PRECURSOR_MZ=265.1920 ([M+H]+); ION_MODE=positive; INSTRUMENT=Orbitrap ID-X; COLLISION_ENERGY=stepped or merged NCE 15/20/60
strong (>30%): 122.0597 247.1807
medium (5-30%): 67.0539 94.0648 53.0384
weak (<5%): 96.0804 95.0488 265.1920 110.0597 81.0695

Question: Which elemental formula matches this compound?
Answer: C15H24N2O2
Question: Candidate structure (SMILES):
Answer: Cc1ccc(C(=O)NCC2(O)CCCCCC2)n1C
